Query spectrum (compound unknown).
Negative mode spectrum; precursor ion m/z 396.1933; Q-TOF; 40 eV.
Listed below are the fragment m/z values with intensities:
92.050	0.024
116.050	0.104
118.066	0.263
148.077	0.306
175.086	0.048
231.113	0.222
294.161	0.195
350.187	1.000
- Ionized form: [M+HCOO]-
- Ion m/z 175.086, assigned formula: C10H11N2O-
- What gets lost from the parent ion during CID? CH2O2 (formic acid from the adduct) to 350.187
- What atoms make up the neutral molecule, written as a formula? C21H25N3O2
- What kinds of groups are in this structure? amide, aniline nitrogen, benzene ring
- SMILES: C(C)(CNC(=O)c1cccc(NC(=O)CC)c1)N1CCc2ccccc21
